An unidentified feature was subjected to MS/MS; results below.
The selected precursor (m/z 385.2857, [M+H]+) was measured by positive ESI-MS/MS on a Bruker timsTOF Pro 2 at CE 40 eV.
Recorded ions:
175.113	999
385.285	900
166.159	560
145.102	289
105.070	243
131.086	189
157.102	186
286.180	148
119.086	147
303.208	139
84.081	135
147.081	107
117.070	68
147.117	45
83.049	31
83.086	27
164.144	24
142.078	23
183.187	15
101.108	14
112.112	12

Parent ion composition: C24H37N2O2+
Going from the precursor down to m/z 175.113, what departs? C12H22N2O
Based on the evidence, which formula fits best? C24H36N2O2
Molecular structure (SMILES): C1COCCC1(C(=O)NC1CCN(C2CCCCC2)CC1)c1ccc(C)cc1
